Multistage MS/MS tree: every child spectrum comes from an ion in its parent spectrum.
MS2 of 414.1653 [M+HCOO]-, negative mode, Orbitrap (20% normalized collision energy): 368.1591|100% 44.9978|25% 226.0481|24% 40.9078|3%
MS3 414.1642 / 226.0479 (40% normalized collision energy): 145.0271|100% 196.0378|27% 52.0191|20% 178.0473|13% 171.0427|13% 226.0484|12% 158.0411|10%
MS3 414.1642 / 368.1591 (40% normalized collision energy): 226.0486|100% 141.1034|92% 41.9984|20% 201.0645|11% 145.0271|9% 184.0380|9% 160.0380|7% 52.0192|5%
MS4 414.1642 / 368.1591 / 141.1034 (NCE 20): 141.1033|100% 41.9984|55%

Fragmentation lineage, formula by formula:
C19H23F3N3O4-, minus CH2O2 gives C18H21F3N3O2-, minus C11H8F3NO gives C7H13N2O-
{"formula": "C18H22F3N3O2", "smiles": "O=C(CCC1CCNC1)NC1CC(=O)N(c2cccc(C(F)(F)F)c2)C1"}
